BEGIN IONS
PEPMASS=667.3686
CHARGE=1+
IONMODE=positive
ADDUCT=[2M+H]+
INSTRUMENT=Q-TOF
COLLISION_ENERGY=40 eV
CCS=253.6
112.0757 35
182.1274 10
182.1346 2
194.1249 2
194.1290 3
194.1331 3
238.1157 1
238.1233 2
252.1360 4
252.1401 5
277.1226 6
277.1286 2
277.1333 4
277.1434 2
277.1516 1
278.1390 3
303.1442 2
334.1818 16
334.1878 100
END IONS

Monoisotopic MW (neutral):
333.1801
Elemental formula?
C16H23N5O3
Parent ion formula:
C32H47N10O6+
Assigned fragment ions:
334.1878 C16H24N5O3+, 182.1274 C9H16N3O+, 112.0757 C6H10NO+
How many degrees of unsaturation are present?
8
Canonical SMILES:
CCc1ocnc1C(=O)NCC1OCCN(C)C1c1cncn1C
